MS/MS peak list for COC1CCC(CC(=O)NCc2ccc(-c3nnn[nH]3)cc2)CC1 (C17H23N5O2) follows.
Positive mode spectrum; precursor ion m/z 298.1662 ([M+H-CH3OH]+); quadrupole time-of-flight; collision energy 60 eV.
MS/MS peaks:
77.0388 <100%> (C6H5+), 78.0343 <14%> (C5H4N+), 79.0546 <10%> (C6H7+), 81.0702 <11%> (C6H9+), 89.0391 <24%> (C7H5+), 90.0331 <2%>, 91.0417 <3%> (C6H5N+), 95.0856 <5%> (C7H11+), 102.0346 <5%> (C7H4N+), 103.0559 <3%> (C8H7+), 104.0504 <61%> (C7H6N+), 105.0456 <6%>, 116.0504 <95%> (C8H6N+), 131.0612 <66%>
